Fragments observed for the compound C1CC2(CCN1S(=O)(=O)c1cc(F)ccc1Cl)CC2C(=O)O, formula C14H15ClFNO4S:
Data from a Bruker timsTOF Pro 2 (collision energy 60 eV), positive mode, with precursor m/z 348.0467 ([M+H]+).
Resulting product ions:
68.0495 10 C4H6N+
77.0385 12 C6H5+
79.0545 9 C6H7+
80.0500 22 C5H6N+
81.0703 28 C6H9+
82.0294 17
82.0651 58 C5H8N+
83.0730 11 C5H9N+
91.0548 9 C7H7+
93.0581 34
94.0658 11
108.0828 11
108.9849 15
110.0967 11 C7H12N+
128.9910 100 C6H3ClF+
